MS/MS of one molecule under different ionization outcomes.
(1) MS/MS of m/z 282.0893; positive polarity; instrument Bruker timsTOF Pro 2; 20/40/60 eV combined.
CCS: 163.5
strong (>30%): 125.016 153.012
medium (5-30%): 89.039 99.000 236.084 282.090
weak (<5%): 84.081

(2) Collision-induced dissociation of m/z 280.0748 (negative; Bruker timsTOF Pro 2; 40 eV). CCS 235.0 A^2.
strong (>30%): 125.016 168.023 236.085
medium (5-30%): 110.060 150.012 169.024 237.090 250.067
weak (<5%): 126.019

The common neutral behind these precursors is 281.0820 from 282.0893 as [M+H]+, 281.0821 from 280.0748 as [M-H]-.
{"formula": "C14H16ClNO3", "fragments": "from the [M-H]- precursor, 236.085 C13H15ClNO-; 168.023 C8H7ClNO-; 150.012 C8H5ClN-; 125.016 C7H6Cl-; 110.060 C6H8NO-", "smiles": "Cc1ccc(C(=O)N2CCC(C)(C(=O)O)C2)cc1Cl"}
